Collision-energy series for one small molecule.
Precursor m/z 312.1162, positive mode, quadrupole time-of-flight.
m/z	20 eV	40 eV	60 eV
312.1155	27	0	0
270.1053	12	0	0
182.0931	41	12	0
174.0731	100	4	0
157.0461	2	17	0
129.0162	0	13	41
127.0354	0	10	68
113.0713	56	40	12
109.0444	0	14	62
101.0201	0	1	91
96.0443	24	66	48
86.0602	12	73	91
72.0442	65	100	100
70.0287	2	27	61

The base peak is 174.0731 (C8H10F2NO+) when the collision energy is low and 72.0442 (C3H6NO+) when it is high.
Adduct: [M+H]+. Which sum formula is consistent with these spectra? C14H15F2N3O3. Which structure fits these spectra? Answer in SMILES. Cc1noc(C)c1NC(=O)NCCOc1ccc(F)cc1F. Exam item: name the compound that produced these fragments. 1-[2-(2,4-difluorophenoxy)ethyl]-3-(3,5-dimethyl-1,2-oxazol-4-yl)urea.
